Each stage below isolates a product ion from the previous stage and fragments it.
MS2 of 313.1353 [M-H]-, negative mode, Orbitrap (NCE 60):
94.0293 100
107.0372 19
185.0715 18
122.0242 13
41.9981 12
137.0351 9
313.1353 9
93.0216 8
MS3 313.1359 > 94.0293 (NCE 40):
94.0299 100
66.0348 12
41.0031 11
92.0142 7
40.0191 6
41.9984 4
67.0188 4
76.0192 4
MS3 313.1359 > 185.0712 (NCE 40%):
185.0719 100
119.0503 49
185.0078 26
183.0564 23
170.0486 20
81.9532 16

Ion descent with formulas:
C18H18FN2O2- -(C13H14FNO)-> C5H4NO-
C18H18FN2O2- -(C7H9FO)-> C11H9N2O-
{"formula": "C18H19FN2O2", "smiles": "O=C(c1ccc[nH]c1=O)N1CCC(Cc2ccc(F)cc2)CC1", "name": "3-{4-[(4-fluorophenyl)methyl]piperidine-1-carbonyl}pyridin-2-ol"}
